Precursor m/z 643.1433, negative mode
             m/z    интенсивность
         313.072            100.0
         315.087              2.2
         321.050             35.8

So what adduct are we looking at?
[M+Cl]-
Top-ranked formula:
C28H32O15
Molecular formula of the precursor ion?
C28H32ClO15-
Fragmentation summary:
313.072 C17H13O6-
Proposed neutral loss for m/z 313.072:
C11H19ClO9
Anyone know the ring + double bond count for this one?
13
Class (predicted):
Phenylpropanoids and polyketides > Isoflavonoids
In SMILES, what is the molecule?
COc1ccc(-c2coc3cc(OC4OC(COC5OCC(O)C(O)C5O)C(O)C(O)C4O)c(OC)c(O)c3c2=O)cc1
Known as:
Kakkalide
Instrument:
Orbitrap ID-X
Which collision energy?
NCE 20
